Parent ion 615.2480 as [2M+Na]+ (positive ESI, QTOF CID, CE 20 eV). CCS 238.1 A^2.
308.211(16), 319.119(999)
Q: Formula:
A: C15H21ClN2O2
